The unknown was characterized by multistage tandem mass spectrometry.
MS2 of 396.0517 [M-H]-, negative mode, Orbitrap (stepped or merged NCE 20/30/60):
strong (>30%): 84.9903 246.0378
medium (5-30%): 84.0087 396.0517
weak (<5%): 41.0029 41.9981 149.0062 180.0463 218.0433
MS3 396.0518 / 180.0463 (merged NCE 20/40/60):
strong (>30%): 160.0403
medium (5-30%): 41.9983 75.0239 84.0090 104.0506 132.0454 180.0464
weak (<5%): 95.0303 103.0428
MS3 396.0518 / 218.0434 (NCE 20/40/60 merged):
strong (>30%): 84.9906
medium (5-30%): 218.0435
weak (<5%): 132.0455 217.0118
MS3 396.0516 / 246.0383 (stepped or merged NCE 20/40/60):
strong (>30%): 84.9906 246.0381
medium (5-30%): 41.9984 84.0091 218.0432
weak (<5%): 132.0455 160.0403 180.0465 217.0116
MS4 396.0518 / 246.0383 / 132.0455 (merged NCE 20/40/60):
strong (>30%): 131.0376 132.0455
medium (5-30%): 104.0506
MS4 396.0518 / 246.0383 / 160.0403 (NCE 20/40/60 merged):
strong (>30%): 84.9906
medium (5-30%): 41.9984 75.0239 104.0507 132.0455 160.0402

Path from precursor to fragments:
C18H13F3NO4S-, minus C9H6F2O2S gives C9H7FNO2-
C18H13F3NO4S-, minus C9H6O2S gives C9H7F3NO2-
C18H13F3NO4S-, minus C2H5F3O4 gives C16H8NS-
formula	C18H14F3NO4S
smiles	O=C(NCC(O)c1ccc(-c2cccs2)o1)c1ccc(OC(F)(F)F)cc1
